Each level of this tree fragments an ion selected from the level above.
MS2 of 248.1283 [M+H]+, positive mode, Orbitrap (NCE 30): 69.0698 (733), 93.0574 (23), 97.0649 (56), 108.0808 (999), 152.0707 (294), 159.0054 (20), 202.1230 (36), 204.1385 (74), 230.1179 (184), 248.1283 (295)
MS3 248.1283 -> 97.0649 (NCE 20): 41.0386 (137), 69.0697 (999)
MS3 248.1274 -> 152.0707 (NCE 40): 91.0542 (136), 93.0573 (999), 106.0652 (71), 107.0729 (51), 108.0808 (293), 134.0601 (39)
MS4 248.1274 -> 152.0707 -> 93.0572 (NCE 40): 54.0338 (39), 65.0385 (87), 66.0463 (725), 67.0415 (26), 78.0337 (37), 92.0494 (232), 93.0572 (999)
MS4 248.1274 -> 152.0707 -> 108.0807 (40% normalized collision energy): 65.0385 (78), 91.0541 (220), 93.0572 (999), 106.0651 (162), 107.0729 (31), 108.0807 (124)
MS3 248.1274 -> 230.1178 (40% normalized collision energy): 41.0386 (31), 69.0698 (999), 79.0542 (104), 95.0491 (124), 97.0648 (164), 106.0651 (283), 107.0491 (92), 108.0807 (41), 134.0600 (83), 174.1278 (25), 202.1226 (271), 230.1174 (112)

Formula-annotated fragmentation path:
C14H18NO3+ -(C8H9NO2)-> C6H9O+
C14H18NO3+ -(C6H8O)-> C8H10NO2+ -(C2H3O2)-> C6H7N+
C14H18NO3+ -(C6H8O)-> C8H10NO2+ -(CO2)-> C7H10N+
C14H18NO3+ -(H2O)-> C14H16NO2+
Formula	C14H17NO3
Smiles	Cc1cc(NC(=O)C2CCCC2)ccc1C(=O)O
